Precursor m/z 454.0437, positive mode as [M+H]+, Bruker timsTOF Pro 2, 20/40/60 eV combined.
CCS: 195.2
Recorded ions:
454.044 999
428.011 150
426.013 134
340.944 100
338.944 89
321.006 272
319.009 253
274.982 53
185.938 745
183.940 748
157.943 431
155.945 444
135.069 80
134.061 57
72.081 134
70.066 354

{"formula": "C18H20BrN3O4S", "groups": "amide, sulfonamide, benzene ring, pyridine, pyrrolidine, aryl bromide", "smiles": "CCOc1ccc(NC(=O)c2cncc(Br)c2)cc1S(=O)(=O)N1CCCC1", "name": "5-bromo-N-[4-ethoxy-3-(pyrrolidine-1-sulfonyl)phenyl]pyridine-3-carboxamide"}
